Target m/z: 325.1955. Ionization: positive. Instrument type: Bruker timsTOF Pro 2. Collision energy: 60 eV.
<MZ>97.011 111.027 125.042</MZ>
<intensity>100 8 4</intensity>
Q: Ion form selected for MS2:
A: [M+H]+
Q: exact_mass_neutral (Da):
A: 324.1871
Q: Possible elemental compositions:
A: C14H27ClF2N4 (-3.1 ppm), C17H28N2O2S (+3.3 ppm), C15H30FO4P (+5.1 ppm), C14H32N2O2S2 (-7.1 ppm); 26 CHNOPSFCl formulas within 10 ppm
Q: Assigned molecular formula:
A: C17H28N2O2S
Q: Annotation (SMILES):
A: CCC(CC)C(NC(=O)N1CC(C(C)(C)O)C1)c1cccs1
Q: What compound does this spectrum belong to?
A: N-[2-ethyl-1-(thiophen-2-yl)butyl]-3-(2-hydroxypropan-2-yl)azetidine-1-carboxamide
